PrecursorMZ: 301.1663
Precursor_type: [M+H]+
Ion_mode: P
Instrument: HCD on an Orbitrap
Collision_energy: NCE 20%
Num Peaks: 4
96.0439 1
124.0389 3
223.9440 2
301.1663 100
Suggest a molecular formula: C16H20N4O2
Looking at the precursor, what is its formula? C16H21N4O2+
Which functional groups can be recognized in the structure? amide; pyridine; piperidine
Molecular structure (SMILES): CC(C)c1nnc(C2CCN(C(=O)c3ccccn3)CC2)o1
